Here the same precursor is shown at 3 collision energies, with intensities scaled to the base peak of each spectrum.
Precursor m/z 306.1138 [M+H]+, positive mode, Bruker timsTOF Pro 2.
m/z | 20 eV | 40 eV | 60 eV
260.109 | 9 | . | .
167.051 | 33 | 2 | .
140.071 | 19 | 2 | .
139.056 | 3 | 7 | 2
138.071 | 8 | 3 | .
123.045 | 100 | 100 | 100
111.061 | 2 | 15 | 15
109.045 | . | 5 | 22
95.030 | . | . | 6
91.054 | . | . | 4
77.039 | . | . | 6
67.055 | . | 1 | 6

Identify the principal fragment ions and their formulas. 167.051 C9H8FO2+; 140.071 C7H10NO2+; 111.061 C7H8F+; 109.045 C7H6F+. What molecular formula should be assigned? C16H16FNO4. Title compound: 2-[(3,5-dimethylfuran-2-yl)formamido]-2-(4-fluoro-3-methylphenyl)acetic acid. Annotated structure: Cc1cc(C)c(C(=O)NC(C(=O)O)c2ccc(F)c(C)c2)o1.
